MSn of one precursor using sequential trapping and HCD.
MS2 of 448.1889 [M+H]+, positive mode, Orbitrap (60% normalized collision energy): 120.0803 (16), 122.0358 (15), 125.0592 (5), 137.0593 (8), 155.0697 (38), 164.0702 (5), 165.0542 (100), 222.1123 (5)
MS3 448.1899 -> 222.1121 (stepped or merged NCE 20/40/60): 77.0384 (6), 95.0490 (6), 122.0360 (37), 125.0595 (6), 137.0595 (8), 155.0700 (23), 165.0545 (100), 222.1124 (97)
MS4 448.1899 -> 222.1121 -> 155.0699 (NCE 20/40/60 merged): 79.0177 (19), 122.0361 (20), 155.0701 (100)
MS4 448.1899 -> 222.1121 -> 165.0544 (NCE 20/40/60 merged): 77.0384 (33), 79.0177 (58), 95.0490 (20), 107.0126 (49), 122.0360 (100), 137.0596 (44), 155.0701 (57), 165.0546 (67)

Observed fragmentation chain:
C22H30N3O5S+ -(C10H14N2O2S)-> C12H16NO3+ -(C3H7N)-> C9H9O3+
Which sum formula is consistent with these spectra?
C22H29N3O5S
Annotated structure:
COc1cc(OC)cc(C(=O)NCCCS(=O)(=O)N2CCN(c3ccccc3)CC2)c1
